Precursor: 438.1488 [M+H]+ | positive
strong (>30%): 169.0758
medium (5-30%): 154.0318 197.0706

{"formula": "C23H23N3O4S", "smiles": "CCOC(=O)c1c(NC(=O)CC2Nc3cccc4cccc(c34)NC2=O)sc(C)c1C", "instrument": "Orbitrap ID-X", "collision_energy": "NCE 60%"}
